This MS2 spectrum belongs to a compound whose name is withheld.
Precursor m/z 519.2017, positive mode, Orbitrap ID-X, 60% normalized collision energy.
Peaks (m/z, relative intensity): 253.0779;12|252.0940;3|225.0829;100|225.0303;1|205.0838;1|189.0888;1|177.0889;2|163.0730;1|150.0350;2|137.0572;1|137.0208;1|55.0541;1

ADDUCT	[M+H]+
FORMULA	C26H26F4N4O3
SMILES	NC(=O)C(CC1CC1)C(CCC(F)(F)F)C(=O)NC1N=C(c2ccccc2)c2cccc(F)c2NC1=O
